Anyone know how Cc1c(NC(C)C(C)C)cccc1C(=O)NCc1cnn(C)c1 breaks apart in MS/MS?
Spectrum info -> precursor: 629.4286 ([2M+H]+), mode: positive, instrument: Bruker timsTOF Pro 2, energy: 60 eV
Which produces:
83.0605|77
95.0606|100
120.0807|6
134.0609|39
163.0872|10
204.1395|33
245.1412|23
CCS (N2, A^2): 263.6
